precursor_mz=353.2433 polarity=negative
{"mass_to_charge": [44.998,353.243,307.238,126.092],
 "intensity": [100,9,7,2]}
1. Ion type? [M+HCOO]-
2. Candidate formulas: C11H29FN8O (+0.8 ppm), C13H33ClN6 (-1.4 ppm), C18H32N2O2 (-4.2 ppm); 5 CHNOPSFCl formulas within 5 ppm
3. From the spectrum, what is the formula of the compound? C18H32N2O2
4. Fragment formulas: 307.238 C18H31N2O2-
5. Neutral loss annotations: CH2O2 (formic acid from the adduct) to 307.238
6. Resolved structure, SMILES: C1CCCCC1C(=O)NCCCCNC(=O)C1CCCCC1
7. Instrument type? Orbitrap ID-X
8. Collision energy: stepped or merged NCE 15/20/60
